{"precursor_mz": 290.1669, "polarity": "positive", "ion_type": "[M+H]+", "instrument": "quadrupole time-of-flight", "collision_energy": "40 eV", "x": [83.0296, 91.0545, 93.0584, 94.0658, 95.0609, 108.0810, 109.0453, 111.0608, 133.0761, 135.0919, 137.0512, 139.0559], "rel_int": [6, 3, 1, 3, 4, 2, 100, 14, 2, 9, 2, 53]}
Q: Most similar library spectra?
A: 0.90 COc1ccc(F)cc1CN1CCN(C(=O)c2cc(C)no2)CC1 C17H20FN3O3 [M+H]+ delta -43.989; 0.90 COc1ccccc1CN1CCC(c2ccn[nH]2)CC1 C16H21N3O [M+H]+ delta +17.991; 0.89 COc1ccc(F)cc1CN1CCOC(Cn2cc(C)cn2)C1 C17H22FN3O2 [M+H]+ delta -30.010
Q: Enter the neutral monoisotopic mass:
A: 289.1590
Q: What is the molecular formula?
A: C16H20FN3O
Q: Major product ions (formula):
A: 139.0559 C8H8FO+, 111.0608 C7H8F+, 109.0453 C7H6F+
Q: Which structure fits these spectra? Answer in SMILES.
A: COc1ccc(F)cc1CN1CCCC1c1cnn(C)c1
